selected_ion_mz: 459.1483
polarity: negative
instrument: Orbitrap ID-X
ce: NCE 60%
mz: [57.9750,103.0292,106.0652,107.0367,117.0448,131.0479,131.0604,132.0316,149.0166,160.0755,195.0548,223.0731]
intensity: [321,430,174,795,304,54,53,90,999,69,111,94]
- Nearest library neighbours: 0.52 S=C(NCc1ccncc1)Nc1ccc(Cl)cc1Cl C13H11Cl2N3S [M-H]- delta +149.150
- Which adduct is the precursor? [M-H]-
- Chemical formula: C25H24N4O3S
- Interpreted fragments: 149.0166 C7H5N2S-, 117.0448 C7H5N2-, 106.0652 C7H8N-, 103.0292 C6H3N2-, 57.9750 CNS-
- Present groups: amide, lactam, methoxy, benzene ring, pyridine
- What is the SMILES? C1(CC(=O)Nc2cccc(C)c2)C(=O)N(c2ccc(OC)cc2)C(=S)N1Cc1ccncc1
